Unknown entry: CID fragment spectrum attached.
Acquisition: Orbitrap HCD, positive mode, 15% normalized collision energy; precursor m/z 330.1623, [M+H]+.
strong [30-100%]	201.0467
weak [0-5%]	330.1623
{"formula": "C20H24ClNO", "smiles": "Clc1ccc(C(OCCN2CCCCC2)c2ccccc2)cc1", "name": "cloperastine"}
